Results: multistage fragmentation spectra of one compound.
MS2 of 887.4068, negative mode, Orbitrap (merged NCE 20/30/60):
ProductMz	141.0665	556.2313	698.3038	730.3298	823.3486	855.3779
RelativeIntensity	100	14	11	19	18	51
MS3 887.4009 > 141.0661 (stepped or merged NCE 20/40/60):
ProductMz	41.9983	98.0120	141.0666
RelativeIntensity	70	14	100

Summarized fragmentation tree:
C49H53F2N8O6- -(C43H44F2N6O4)-> C6H9N2O2-
Adduct: [M-H]-
Formula: C49H54F2N8O6
Smiles: COC(=O)NC(C(=O)N1CC2(CC2)CC1c1ncc(-c2ccc3c(c2)C(F)(F)c2cc(-c4ccc5nc(C6C7CCC(C7)N6C(=O)C(NC(=O)OC)C(C)C)[nH]c5c4)ccc2-3)[nH]1)C(C)C
Name: Ledipasvir
